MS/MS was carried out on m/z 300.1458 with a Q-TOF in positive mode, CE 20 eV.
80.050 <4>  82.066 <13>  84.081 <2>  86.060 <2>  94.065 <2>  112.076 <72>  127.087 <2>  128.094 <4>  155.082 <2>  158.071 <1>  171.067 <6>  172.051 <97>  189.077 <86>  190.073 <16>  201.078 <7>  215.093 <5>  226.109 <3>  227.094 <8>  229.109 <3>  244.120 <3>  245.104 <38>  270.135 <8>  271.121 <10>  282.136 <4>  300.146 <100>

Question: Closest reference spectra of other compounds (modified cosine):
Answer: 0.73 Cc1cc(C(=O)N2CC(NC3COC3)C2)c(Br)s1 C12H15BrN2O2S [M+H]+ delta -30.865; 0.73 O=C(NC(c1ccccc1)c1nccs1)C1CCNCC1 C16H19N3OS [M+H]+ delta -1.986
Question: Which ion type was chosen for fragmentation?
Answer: [M+H]+
Question: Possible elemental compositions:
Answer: C15H17N5O2 (+1.0 ppm), C12H18FN5O3 (-2.8 ppm), C12H23F2NO3S (+6.2 ppm), C11H23ClFN3O3 (-8.9 ppm); 24 CHNOPSFCl formulas within 10 ppm
Question: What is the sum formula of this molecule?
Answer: C15H17N5O2
Question: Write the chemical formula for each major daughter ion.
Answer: 190.073 C8H8N5O+, 189.077 C9H9N4O+, 172.051 C9H6N3O+, 112.076 C6H10NO+, 82.066 C5H8N+
Question: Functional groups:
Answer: amide; secondary amine; benzene ring
Question: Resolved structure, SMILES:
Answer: c1nc(C(=O)N2CC(NC3COC3)C2)nn1-c1ccccc1
